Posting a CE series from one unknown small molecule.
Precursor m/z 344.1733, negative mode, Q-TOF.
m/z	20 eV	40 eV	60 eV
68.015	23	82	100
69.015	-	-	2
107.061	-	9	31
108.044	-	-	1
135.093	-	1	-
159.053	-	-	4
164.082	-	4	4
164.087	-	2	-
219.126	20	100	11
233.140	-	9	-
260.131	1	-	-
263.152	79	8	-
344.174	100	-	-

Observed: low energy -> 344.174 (C17H22N5O3-) base peak; high energy -> 68.015 (C3H2NO-) base peak.
Question: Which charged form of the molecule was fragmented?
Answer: [M-H]-
Question: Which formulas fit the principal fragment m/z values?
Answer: 263.152 C13H19N4O2-, 219.126 C11H15N4O-, 107.061 C6H7N2-, 68.015 C3H2NO-
Question: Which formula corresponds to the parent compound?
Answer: C17H23N5O3
Question: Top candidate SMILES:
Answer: CC1Cc2c(C(=O)N3CCN(Cc4ccon4)CC3)n[nH]c2C(C)O1
